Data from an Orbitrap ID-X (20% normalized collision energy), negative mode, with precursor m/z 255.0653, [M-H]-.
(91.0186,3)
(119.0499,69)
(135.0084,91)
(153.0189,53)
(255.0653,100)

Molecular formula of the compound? C15H12O4
Determine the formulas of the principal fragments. 135.0084 C7H3O3-; 119.0499 C8H7O-
Likely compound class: Flavans
Natural-product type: Shikimates and Phenylpropanoids > Flavonoids > Flavanones
Give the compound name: Liquiritigenin
Structure, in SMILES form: O=C1CC(c2ccc(O)cc2)Oc2cc(O)ccc21
Which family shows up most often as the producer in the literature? Fabaceae
